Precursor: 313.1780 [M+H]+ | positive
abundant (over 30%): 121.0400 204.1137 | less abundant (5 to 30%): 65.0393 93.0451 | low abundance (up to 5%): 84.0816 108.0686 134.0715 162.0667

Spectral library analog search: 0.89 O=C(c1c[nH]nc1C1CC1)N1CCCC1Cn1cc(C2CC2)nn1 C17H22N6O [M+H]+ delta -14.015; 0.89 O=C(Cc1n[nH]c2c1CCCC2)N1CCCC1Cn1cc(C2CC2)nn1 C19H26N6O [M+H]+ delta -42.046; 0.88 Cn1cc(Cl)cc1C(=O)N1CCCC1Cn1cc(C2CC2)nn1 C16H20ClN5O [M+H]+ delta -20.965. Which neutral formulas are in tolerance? C14H25N4O2P (-2.5 ppm), C16H20N6O (+2.8 ppm), C15H30ClFOS (+5.5 ppm); 31 CHNOPSFCl formulas within 10 ppm. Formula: C16H20N6O. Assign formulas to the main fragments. 204.1137 C11H14N3O+; 121.0400 C6H5N2O+; 93.0451 C5H5N2+. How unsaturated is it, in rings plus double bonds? 10. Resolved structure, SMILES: Cc1nnccc1C(=O)N1CCCC1Cn1cc(C2CC2)nn1. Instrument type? Bruker timsTOF Pro 2. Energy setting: 40 eV. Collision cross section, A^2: 172.9.
